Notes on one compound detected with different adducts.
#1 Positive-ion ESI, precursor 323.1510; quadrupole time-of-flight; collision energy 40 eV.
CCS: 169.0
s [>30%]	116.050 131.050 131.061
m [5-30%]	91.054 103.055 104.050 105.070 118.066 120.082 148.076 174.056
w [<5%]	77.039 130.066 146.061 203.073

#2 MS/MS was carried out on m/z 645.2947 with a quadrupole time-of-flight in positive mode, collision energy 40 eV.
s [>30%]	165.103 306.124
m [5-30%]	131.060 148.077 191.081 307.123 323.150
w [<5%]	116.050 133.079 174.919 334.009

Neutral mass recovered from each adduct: 322.1437 from 323.1510 as [M+H]+; 322.1437 from 645.2947 as [2M+H]+.
formula	C18H18N4O2
fragments	from the [M+H]+ precursor, 174.056 C10H8NO2+; 148.076 C9H10NO+; 131.061 C8H7N2+; 131.050 C9H7O+; 116.050 C8H6N+
smiles	N#Cc1ccc(CNC(=O)NCCc2cccc(C(N)=O)c2)cc1
